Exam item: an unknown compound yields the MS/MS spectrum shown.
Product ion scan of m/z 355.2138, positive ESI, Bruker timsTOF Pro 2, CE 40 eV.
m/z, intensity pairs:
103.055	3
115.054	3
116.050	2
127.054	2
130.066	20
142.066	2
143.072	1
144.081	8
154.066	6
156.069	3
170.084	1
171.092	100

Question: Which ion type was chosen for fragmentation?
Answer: [M+H]+
Question: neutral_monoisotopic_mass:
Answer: 354.2056
Question: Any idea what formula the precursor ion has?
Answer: C20H27N4O2+
Question: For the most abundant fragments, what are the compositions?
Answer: 171.092 C11H11N2+; 154.066 C11H8N+; 130.066 C9H8N+
Question: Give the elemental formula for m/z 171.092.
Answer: C11H11N2+
Question: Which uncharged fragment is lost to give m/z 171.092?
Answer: C9H16N2O2
Question: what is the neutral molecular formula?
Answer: C20H26N4O2
Question: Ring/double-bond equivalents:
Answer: 10
Question: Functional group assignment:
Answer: amide, tertiary amine, benzene ring, piperazine, pyrazole
Question: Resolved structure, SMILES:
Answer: C1CCC(C(=O)N2CCN(Cc3cn(C)nc3-c3ccccc3)CC2)O1
